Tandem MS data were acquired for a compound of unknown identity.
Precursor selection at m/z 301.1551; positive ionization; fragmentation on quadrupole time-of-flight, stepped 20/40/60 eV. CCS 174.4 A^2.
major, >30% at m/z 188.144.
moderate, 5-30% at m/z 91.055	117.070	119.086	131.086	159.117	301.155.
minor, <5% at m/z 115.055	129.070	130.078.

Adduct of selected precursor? [M+H]+
What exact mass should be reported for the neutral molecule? 300.1474
Give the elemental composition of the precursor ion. C17H21N2O3+
Peak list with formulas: 188.144 C13H18N+; 159.117 C12H15+; 131.086 C10H11+; 130.078 C10H10+; 129.070 C10H9+; 119.086 C9H11+; 117.070 C9H9+; 91.055 C7H7+
m/z 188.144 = C13H18N+
What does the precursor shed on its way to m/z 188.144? C4H3NO3
Are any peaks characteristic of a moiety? 91.055 = benzyl/tropylium
Proposed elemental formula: C17H20N2O3
double_bond_equivalents: 9
Contained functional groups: carboxylic acid; tertiary amine; benzene ring; pyrrolidine
Structure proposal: CCc1ccc(C2CCN(Cc3nc(C(=O)O)co3)C2)cc1
